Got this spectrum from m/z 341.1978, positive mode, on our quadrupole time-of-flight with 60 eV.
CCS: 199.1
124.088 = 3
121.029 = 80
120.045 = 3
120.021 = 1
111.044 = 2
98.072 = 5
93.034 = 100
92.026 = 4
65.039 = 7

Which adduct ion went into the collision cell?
[M+H]+
Formula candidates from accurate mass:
C10H26FN8O2P (+1.4 ppm), C19H24N4O2 (+1.8 ppm), C17H23F3N4 (+8.9 ppm); 37 CHNOPSFCl formulas within 10 ppm
Deduce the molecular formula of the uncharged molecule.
C19H24N4O2
Product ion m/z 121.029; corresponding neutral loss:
C12H20N4
Proposed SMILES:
C(=O)(c1cccc(OCC=C(C)C)c1)N1CC(n2nc(C)nc2C)C1
